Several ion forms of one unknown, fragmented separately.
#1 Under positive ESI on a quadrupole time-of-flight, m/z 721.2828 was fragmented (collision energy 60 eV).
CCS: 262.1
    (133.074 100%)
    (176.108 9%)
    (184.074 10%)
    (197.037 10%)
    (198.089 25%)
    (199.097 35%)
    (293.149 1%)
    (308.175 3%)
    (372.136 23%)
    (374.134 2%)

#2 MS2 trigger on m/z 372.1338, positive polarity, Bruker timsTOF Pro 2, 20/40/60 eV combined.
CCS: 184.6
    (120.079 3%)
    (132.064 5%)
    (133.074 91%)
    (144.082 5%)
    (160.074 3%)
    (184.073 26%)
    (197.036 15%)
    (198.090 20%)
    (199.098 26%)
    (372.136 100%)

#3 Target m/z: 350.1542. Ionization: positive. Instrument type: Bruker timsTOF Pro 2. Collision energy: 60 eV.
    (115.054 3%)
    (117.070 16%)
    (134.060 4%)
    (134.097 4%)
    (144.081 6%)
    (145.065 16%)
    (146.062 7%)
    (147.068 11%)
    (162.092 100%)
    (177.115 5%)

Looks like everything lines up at 349.1468 from 721.2828 as [2M+Na]+, 349.1446 from 372.1338 as [M+Na]+, 349.1469 from 350.1542 as [M+H]+ neutral.
Which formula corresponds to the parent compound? C17H23N3O3S
Fragmentation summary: from the [M+H]+ precursor, 162.092 C10H12NO+; 147.068 C9H9NO+; 146.062 C9H8NO+; 145.065 C10H9O+; 117.070 C9H9+
Predicted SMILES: c1(OC)ccc(C)c2c1N(S(=O)(=O)c1cn(C(C)C)cn1)CCC2
